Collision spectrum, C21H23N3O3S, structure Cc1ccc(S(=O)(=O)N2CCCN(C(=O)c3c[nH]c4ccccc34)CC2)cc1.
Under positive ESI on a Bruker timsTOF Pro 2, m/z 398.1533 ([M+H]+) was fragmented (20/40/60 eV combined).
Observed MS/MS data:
<pre>
398.153;5 [C21H24N3O3S+],
257.114;7,
255.117;100,
155.016;3 [C7H7O2S+],
144.045;77 [C9H6NO+],
116.050;10 [C8H6N+],
99.092;8 [C5H11N2+],
91.054;4 [C7H7+],
89.039;2 [C7H5+]
</pre>
